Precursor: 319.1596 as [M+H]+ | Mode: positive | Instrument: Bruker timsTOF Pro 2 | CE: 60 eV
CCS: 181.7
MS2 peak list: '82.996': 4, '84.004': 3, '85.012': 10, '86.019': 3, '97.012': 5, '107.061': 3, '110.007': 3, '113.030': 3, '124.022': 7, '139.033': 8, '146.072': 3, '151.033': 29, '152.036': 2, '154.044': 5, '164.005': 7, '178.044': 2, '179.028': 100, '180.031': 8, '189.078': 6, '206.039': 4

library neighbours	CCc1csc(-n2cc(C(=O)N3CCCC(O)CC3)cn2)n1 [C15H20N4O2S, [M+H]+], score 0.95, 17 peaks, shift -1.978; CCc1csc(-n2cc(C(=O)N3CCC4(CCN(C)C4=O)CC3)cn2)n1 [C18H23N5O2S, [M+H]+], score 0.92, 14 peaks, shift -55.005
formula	C16H22N4OS
groups	amide, piperidine, pyrazole, thiazole
smiles	CCc1csc(-n2cc(C(=O)N3C(C)CCCC3C)cn2)n1
